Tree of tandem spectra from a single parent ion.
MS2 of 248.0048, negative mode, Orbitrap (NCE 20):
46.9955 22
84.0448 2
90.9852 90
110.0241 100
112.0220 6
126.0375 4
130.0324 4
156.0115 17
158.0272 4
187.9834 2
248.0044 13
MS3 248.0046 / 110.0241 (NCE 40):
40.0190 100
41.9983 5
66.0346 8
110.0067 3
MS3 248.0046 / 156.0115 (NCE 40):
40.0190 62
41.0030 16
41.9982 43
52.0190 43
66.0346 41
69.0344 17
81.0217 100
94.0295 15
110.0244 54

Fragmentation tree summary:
C8H10NO4S2-, minus C3H6O2S2 gives C5H4NO2-
C8H10NO4S2-, minus C2H4O2S gives C6H6NO2S-
Question: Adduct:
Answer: [M-H]-
Question: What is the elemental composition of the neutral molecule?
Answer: C8H11NO4S2
Question: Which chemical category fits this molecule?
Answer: Amino acids, peptides, and analogues
Question: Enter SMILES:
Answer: O=C(O)CSCC(=O)NC1CCSC1=O
Question: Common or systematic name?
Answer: Erdosteine
